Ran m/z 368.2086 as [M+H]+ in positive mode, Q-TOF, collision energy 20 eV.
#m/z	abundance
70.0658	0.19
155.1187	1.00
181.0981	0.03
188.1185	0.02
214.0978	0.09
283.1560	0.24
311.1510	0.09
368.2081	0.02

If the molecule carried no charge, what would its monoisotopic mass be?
367.2008
What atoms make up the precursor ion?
C20H26N5O2+
Product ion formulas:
311.1510 C17H19N4O2+; 283.1560 C16H19N4O+; 214.0978 C12H12N3O+; 181.0981 C9H13N2O2+; 155.1187 C8H15N2O+; 70.0658 C4H8N+
What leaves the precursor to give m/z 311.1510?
C3H7N
Key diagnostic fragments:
70.0658 = pyrrolinium (proline/pyrrolidine immonium)
What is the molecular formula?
C20H25N5O2
Ring/double-bond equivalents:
11
What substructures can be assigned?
amide; urea; benzene ring; pyrrolidine; pyrazole
Putative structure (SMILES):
O=C(NC1CC1)C1CCCN1C(=O)NCCc1cnn(-c2ccccc2)c1
